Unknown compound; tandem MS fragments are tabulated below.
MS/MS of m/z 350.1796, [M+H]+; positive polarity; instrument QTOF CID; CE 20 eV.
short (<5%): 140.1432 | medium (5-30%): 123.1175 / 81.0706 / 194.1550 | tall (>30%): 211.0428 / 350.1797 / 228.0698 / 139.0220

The [M+H]+ assignment implies a neutral mass of 350.1796 - 1.0073 = 349.1723 Da.
Taking C19H27NO3S from the 35 candidates at 10 ppm (+3.3 ppm error, RDBE 7).
So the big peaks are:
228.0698 C10H14NO3S+, loss of C9H14
211.0428 C10H11O3S+, loss of C9H17N
194.1550 C12H20NO+, loss of C7H8O2S
139.0220 C7H7OS+, loss of C12H21NO2
123.1175 C9H15+, loss of C10H13NO3S
81.0706 C6H9+, loss of C13H19NO3S
Interpreted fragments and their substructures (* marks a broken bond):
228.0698 *NC(=O)CCS(=O)(=O)c1ccc(C)cc1
211.0428 *C(=O)CCS(=O)(=O)c1ccc(C)cc1
194.1550 *CCC(=O)NC(C)C1CC2CCC1C2
123.1175 *C(C)C1CC2CCC1C2
This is N-(1-{bicyclo[2.2.1]heptan-2-yl}ethyl)-3-(4-methylbenzenesulfonyl)propanamide (C19H27NO3S): Cc1ccc(S(=O)(=O)CCC(=O)NC(C)C2CC3CCC2C3)cc1
The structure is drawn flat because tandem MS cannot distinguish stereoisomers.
